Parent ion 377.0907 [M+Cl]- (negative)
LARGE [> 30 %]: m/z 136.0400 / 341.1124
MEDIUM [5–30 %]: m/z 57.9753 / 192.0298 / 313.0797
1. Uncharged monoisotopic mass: 342.1216
2. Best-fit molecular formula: C18H18N2O5
3. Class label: Amino acids, peptides, and analogues
4. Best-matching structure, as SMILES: CCOC(=O)C(Cc1ccc([N+](=O)[O-])cc1)NC(=O)c1ccccc1
5. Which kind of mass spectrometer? Orbitrap ID-X
6. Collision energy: 20% (normalized)
